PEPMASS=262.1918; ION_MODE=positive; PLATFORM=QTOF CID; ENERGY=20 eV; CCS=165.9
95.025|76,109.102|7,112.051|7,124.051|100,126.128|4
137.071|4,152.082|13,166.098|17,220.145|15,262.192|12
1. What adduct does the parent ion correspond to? [M+H]+
2. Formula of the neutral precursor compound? C15H23N3O
3. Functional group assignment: amide; pyrazole
4. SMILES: CC(C)n1nccc1C(=O)N1CC(C)(C)C1C1CC1
5. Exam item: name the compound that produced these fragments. 5-(2-cyclopropyl-3,3-dimethylazetidine-1-carbonyl)-1-(propan-2-yl)-1H-pyrazole
